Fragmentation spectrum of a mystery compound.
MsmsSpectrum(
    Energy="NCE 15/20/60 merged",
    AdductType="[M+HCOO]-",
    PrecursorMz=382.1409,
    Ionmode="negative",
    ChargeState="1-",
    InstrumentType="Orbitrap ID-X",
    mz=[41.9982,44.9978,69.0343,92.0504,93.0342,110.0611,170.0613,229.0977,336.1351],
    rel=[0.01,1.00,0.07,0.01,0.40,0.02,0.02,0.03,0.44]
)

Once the [M+HCOO]- adduct is accounted for, M = 382.1409 - 44.9982 = 337.1427 Da.
Searched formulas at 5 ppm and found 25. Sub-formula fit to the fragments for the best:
C19H19N3O3 +0.2 ppm, 100%
C17H21F2N3S +0.8 ppm, 100%
C9H17F2N9O3 +1.4 ppm, 100%
C12H19N9OS -1.9 ppm, 100%
C14H20ClN7O +2.7 ppm, 100%
Coverage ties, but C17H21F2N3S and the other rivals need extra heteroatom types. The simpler C19H19N3O3 is right (+0.2 ppm; RDBE 12).
Major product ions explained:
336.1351 C19H18N3O3-, loss of formic acid from the adduct (CH2O2)
93.0342 C6H5O-, loss of C14H15N3O4
Explained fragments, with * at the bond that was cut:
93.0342 *Oc1ccccc1
Record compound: 2-(3,5-DIMETHYL-1,2-OXAZOL-4-YL)-N-[(2-PHENOXYPYRIDIN-3-YL)METHYL]ACETAMIDE [C19H19N3O3] c1cccc(Oc2ncccc2CNC(=O)Cc2c(C)noc2C)c1
